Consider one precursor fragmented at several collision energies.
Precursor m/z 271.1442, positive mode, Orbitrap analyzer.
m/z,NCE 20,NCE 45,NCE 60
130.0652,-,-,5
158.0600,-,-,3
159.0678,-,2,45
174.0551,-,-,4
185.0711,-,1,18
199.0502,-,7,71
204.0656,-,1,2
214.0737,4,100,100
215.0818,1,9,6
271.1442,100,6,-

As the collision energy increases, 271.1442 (C16H19N2O2+) gives way to 214.0737 (C12H10N2O2+) as the dominant ion.
Precursor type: [M+H]+
Formula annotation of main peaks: 214.0737 C12H10N2O2+, 199.0502 C11H7N2O2+, 185.0711 C11H9N2O+, 159.0678 C10H9NO+
Formula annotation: C16H18N2O2
Best-matching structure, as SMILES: CCC(C)C1NC(=O)c2c1n(C)c1ccccc1c2=O
Assigned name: Quinolactacin A
What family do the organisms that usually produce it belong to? Trichocomaceae
